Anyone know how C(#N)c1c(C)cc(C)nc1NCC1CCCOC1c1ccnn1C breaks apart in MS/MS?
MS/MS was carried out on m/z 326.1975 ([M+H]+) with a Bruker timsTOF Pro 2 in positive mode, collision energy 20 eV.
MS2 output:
160.0877 <26> | 167.1187 <100> | 179.1186 <6> | 326.1980 <8>
Ion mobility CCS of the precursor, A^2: 174.9
